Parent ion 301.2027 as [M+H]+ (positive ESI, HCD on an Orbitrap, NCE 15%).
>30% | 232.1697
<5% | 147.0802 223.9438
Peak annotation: 232.1697 C15H22NO+; 147.0802 C10H11O+. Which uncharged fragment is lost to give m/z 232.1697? C2H3N3. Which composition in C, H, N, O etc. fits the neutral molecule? C17H24N4O. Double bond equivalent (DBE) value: 8. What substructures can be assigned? amide; benzene ring. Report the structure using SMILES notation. CCCc1ccc(C(=O)NC(Cn2ccnn2)C(C)C)cc1.
